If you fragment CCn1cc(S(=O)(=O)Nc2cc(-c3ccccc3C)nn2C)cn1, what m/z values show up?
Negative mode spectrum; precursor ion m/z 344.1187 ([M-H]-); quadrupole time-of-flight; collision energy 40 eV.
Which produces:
m/z 63.962 (65)[O2S-] 67.030 (36)[C3H3N2-] 93.046 (32)[C5H5N2-] 95.062 (480)[C5H7N2-] 101.965 (36) 129.985 (157) 159.024 (393)[C5H7N2O2S-] 182.072 (60) 184.087 (35) 185.096 (429) 186.103 (59) 208.087 (94) 287.061 (285)[C13H11N4O2S-] 316.088 (223)[C14H14N5O2S-] 328.090 (79)[C15H14N5O2S-] 344.121 (999)[C16H18N5O2S-].
